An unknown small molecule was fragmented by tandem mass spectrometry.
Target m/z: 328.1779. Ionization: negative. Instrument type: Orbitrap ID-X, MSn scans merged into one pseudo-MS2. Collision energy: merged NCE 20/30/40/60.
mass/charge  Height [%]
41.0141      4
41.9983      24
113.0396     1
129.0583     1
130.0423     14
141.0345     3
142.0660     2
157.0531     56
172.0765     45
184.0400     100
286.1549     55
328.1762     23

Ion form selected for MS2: [M-H]-
Formula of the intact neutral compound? C17H23N5O2
Groups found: amide, methoxy, primary amine, guanidine, benzene ring
Assigned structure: c1(OC)cc(NC(=O)C(N)CCCN=C(N)N)cc2ccccc12
Any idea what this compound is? H-Arg-4MbetaNA
